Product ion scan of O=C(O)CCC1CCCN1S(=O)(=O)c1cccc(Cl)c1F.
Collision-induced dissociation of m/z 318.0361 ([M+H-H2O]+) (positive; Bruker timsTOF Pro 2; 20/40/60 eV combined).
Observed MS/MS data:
318.0370 (100) C13H14ClFNO3S+, 192.9528 (56) C6H3ClFO2S+, 156.9970 (20), 128.9905 (99) C6H3ClF+, 124.0754 (10) C7H10NO+, 108.9842 (47) C6H2Cl+, 105.0316 (2) C7H5O+, 96.0809 (4) C6H10N+, 94.0217 (6) C6H3F+, 80.0494 (2) C5H6N+, 74.0153 (5) C6H2+
CCS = 164.0
